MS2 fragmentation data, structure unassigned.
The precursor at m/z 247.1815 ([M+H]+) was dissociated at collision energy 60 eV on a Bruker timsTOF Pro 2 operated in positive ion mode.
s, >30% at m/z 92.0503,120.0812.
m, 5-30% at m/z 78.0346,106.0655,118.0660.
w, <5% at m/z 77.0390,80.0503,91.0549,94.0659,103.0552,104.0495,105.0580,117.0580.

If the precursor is [M+H]+, then M = 247.1815 - 1.0073 = 246.1742 Da.
With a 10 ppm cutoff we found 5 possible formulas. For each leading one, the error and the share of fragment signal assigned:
C13H27O2P -2.6 ppm, 0%
C14H27ClO -3.3 ppm, 0%
C15H22N2O +4.1 ppm, 100%
The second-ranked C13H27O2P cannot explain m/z 120.0812, whereas C15H22N2O assigns it as C8H10N+.
Preferred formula C15H22N2O -- +4.1 ppm, RDBE 6, strongest fragment support.
The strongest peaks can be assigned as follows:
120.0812 C8H10N+, loss of C7H13NO
118.0660 C8H8N+, loss of C7H15NO
106.0655 C7H8N+, loss of C8H15NO
92.0503 C6H6N+, loss of C9H17NO
91.0549 C7H7+, loss of C8H16N2O
78.0346 C5H4N+, loss of C10H19NO
Structure: CN(C(=O)CCCc1ccccn1)C1CCCC1 (C15H22N2O).
